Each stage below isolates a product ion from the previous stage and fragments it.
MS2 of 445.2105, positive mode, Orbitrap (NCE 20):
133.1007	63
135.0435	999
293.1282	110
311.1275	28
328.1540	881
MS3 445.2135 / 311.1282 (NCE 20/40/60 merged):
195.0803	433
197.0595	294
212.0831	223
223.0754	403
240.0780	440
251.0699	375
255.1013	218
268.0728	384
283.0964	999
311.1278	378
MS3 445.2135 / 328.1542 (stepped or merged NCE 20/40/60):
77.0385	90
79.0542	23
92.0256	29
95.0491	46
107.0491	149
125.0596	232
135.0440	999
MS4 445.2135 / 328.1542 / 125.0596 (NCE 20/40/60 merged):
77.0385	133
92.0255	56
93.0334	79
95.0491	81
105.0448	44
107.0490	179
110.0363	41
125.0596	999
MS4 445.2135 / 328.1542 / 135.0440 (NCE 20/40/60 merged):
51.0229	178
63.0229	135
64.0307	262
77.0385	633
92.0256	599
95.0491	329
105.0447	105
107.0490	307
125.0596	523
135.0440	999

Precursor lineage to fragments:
C27H29N2O4+, minus C8H10N2 gives C19H19O4+
C27H29N2O4+, minus C8H7N gives C19H22NO4+, minus C12H13NO2 gives C7H9O2+
C27H29N2O4+, minus C8H7N gives C19H22NO4+, minus C11H15NO2 gives C8H7O2+
- Which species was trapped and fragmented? [M+H]+
- What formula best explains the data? C27H28N2O4
- Give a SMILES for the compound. CCOc1ccc(C(CNC(=O)c2cccc(OC)c2)c2c[nH]c3ccccc23)cc1OC
